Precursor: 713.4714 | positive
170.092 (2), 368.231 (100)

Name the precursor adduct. [2M+Na]+. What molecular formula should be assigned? C20H31N3O2. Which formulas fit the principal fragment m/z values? 368.231 C20H31N3NaO2+. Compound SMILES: c1cc(NCCC)ccc1CNC(=O)N1CCOC2(CCCCC2)C1. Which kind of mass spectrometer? Bruker timsTOF Pro 2. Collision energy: 40 eV. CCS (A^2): 271.8.
